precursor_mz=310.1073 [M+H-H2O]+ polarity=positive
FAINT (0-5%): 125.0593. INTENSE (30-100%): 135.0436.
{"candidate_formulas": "C18H17NO5 (-0.3 ppm), C16H19F2NO2S (+0.4 ppm), C9H19F2N7S2 (-1.7 ppm), C12H23Cl2N3O3 (-3.2 ppm), C13H17F4NO4 (+3.7 ppm); 26 CHNOPSFCl formulas within 5 ppm", "formula": "C18H17NO5", "fragments": "135.0436 C8H7O2+", "smiles": "COc1cccc(C(=O)NCC(O)c2ccc(-c3ccco3)o2)c1", "instrument": "Orbitrap ID-X", "collision_energy": "NCE 30%"}
